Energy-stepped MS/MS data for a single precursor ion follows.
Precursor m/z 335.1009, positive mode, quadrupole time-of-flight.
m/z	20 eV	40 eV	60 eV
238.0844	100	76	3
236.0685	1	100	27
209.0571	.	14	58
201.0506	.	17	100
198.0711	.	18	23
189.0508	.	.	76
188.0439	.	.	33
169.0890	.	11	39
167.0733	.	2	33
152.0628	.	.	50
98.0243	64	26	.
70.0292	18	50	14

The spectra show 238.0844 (C13H11F3N+) as the strongest signal at low energy, with 201.0506 (C13H7F2+) taking its place at high energy.
ADDUCT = [M+H-NH3]+
FORMULA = C17H16F3N3O2
NAME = 3-(carbamoylamino)-N-[2-(trifluoromethyl)-[1,1'-biphenyl]-4-yl]propanamide
SMILES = NC(=O)NCCC(=O)Nc1ccc(-c2ccccc2)c(C(F)(F)F)c1
